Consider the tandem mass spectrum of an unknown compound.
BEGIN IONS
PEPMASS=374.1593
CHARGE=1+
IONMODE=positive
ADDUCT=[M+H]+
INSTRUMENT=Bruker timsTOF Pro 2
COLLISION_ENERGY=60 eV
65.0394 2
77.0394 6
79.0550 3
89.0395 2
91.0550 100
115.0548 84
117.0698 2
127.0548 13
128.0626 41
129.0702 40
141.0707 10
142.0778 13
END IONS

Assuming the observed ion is [M+H]+, M is 374.1593 - 1.0073 = 373.1520 Da.
formula_candidates=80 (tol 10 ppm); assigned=C19H18F3N5; error=+1.6 ppm; rdbe=12
Product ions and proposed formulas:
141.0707 C11H9+, loss of C8H10F3N5
129.0702 C10H9+, loss of C9H10F3N5
127.0548 C10H7+, loss of C9H12F3N5
115.0548 C9H7+, loss of C10H12F3N5
91.0550 C7H7+, loss of C12H12F3N5; benzyl/tropylium
We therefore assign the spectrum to Cc1cc(N2CCCC2C=Cc2ccccc2)n2nc(C(F)(F)F)nc2n1, a compound of formula C19H18F3N5.
